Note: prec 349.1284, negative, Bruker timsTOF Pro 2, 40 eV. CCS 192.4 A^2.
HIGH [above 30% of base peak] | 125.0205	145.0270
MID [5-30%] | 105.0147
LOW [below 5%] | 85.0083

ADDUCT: [M-H]-
FORMULA: C17H17F3N4O
GROUPS: amide; benzene ring; pyrrolidine; aryl fluoride
SMILES: O=C(NCC1CCCN1c1cccnn1)c1cccc(C(F)F)c1F
